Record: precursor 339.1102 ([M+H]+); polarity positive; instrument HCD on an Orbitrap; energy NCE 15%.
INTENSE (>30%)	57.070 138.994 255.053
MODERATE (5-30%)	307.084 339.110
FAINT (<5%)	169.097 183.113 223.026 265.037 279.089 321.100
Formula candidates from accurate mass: C13H21F2N2O2PS (-0.1 ppm), C16H19ClN2O4 (-1.2 ppm), C15H11FN8O (-3.1 ppm), C9H16ClFN8O3 (+3.3 ppm); 41 CHNOPSFCl formulas within 5 ppm
Give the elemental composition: C16H19ClN2O4
Which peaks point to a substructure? 57.070 = butyl cation
2D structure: O=C(c1cccc(Cl)c1)N1N=C(C(=O)OC)CC1(O)C(C)(C)C
